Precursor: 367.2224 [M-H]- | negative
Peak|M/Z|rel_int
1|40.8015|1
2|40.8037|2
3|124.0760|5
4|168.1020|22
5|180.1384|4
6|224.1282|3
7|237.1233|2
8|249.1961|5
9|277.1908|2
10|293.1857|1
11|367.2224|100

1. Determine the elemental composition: C19H32N2O5
2. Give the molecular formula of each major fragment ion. 249.1961 C15H25N2O-; 224.1282 C12H18NO3-; 180.1384 C11H18NO-; 168.1020 C9H14NO2-; 124.0760 C7H10NO-
3. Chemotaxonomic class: Organic acids and derivatives > Carboxylic acids and derivatives > Amino acids, peptides, and analogues
4. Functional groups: carboxylic acid; ester; amide; secondary amine; pyrrolidine
5. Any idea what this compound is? Perindopril
6. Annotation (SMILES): CCCC(NC(C)C(=O)N1C(C(=O)O)CC2CCCCC21)C(=O)OCC
7. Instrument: Orbitrap ID-X
8. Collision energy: NCE 20
